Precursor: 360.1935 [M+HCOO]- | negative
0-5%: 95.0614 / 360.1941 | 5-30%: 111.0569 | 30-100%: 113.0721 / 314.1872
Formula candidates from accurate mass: C10H27ClFN7O (+1.1 ppm), C18H25N3O2 (+2.0 ppm), C16H30NO3P (-3.3 ppm), C13H23F2N7 (-9.5 ppm); 18 CHNOPSFCl formulas within 10 ppm
Give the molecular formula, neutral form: C18H25N3O2
What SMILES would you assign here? O=C(CNC(=O)NCC1(Cc2ccccc2)CCC1)NC1CC1
Instrument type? Bruker timsTOF Pro 2
Collision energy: stepped 20/40/60 eV
Collision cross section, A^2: 190.5
